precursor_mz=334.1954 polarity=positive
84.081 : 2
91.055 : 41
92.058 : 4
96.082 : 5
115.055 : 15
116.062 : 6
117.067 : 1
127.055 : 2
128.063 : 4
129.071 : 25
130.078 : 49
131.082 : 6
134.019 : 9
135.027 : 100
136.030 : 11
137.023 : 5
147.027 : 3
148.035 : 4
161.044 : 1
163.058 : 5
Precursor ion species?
[M+H]+
Formula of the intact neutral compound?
C18H27N3OS
Give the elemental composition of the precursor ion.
C18H28N3OS+
What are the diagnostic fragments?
91.055 = benzyl/tropylium
In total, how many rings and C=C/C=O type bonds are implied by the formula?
7
Can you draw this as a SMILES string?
CNC(=O)CN1CCC(NC2CCCSc3ccccc32)CC1
MS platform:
Bruker timsTOF Pro 2
CE:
60 eV
CCS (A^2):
177.0
